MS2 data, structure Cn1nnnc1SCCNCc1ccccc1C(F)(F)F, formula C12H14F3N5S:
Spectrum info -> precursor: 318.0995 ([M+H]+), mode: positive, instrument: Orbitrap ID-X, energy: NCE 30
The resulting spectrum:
strong (>30%): 159.0414 [C8H6F3+] 168.0618 [C9H8F2N+] 188.0680 [C9H9F3N+] 202.0835 [C10H11F3N+] 234.0556 [C10H11F3NS+]
medium (5-30%): 121.0394 151.0573 [C9H11S+] 154.0459 [C8H6F2N+] 182.0774 [C10H10F2N+] 186.0184 206.0244 214.0492 [C10H10F2NS+] 318.0980 [C12H15F3N5S+]
weak (<5%): 75.0136 [C2H5NS+] 87.0012 131.0510 136.0556 [C8H7FN+] 173.0461 174.0522 [C8H7F3N+] 191.0129
